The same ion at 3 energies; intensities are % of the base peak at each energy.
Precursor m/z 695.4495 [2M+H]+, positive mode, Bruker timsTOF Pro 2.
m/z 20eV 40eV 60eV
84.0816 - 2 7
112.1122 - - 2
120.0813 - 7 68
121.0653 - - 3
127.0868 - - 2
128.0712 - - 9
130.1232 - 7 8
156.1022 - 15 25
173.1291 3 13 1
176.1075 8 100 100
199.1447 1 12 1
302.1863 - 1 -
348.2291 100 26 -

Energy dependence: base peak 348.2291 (C19H30N3O3+) at low CE -> 176.1075 (C11H14NO+) at high CE.
- Assigned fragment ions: 348.2291 C19H30N3O3+; 199.1447 C10H19N2O2+; 176.1075 C11H14NO+; 173.1291 C8H17N2O2+; 156.1022 C8H14NO2+; 120.0813 C8H10N+
- Which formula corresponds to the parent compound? C19H29N3O3
- Assigned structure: C1(OCC)CCN(C(=O)NC(C)c2ccc(NC(=O)CC)cc2)CC1
